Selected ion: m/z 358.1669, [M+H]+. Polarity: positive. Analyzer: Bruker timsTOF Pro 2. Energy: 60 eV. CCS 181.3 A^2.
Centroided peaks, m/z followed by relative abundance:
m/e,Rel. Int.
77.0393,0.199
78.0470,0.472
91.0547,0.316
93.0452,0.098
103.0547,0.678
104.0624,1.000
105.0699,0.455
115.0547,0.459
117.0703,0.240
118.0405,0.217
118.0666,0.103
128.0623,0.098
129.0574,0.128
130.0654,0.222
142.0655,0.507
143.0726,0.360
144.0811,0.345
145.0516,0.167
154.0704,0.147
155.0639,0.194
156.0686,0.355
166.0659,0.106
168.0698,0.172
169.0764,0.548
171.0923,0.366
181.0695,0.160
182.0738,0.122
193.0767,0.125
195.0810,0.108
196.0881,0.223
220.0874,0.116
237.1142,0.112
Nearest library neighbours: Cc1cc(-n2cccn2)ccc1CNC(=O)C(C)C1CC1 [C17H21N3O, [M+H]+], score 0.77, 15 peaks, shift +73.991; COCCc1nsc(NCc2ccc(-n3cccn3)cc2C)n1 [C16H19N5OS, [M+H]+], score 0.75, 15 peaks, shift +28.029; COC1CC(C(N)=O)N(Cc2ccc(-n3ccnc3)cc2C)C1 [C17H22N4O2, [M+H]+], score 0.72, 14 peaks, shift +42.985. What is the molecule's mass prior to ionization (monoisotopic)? 357.1590. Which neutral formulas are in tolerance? C21H19N5O (+1.9 ppm), C13H20F5N5O (+2.3 ppm), C13H23F4N5S (-3.9 ppm), C15H21F2N5O3 (-4.5 ppm); 53 CHNOPSFCl formulas within 10 ppm. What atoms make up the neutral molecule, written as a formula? C21H19N5O. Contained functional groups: benzene ring; pyrazole. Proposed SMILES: c1ccc(OCc2cccc(CNc3cncc(-n4cccn4)n3)c2)cc1.
